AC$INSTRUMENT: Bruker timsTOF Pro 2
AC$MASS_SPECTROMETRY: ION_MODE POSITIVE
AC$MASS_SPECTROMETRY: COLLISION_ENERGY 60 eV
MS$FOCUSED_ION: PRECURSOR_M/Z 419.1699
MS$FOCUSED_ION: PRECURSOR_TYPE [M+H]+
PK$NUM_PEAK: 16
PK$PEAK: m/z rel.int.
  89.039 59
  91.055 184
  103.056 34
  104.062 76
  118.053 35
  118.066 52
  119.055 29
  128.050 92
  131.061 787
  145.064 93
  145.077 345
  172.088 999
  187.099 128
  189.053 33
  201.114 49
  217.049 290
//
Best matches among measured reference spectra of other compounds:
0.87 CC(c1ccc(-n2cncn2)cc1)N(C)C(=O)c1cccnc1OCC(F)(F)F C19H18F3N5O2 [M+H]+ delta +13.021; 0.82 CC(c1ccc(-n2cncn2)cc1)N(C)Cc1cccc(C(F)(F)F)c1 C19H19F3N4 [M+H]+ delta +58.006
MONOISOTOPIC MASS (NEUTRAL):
418.1617
Formulas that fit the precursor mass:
C24H23FN4S (-0.3 ppm), C21H21F3N4O2 (+2.3 ppm), C18H25F3N4O2S (-5.8 ppm); 161 CHNOPSFCl formulas within 10 ppm
Give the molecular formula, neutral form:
C21H21F3N4O2
Main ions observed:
145.064 C10H9O+, 128.050 C9H6N+, 118.066 C8H8N+, 91.055 C7H7+, 89.039 C7H5+
Annotated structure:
CC(c1ccc(-n2cncn2)cc1)N(C)C(=O)c1ccc(COCC(F)(F)F)cc1
